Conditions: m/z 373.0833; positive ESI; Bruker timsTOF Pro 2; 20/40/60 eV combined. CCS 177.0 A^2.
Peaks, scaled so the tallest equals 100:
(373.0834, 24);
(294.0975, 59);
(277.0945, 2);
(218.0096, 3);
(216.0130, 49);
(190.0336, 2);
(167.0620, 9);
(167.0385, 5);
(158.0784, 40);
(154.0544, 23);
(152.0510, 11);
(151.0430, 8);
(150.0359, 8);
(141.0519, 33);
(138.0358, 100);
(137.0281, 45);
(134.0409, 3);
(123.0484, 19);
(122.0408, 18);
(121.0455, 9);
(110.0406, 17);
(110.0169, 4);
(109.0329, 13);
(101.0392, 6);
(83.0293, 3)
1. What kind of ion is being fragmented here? [M+H]+
2. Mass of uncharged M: 372.0755
3. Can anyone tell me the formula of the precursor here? C16H16F3N2O3S+
4. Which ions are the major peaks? 294.0975 C15H13F3N2O+; 216.0130 C8H7FNO3S+; 110.0406 C6H5FN+
5. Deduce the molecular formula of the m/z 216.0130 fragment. C8H7FNO3S+
6. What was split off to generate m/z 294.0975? CH3O2S
7. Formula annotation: C16H15F3N2O3S
8. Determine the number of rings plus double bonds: 9
9. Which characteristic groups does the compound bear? amide; aniline nitrogen; sulfonamide; benzene ring; aryl fluoride
10. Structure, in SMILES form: CS(=O)(=O)Nc1ccc(F)cc1C(=O)NCCc1cc(F)ccc1F
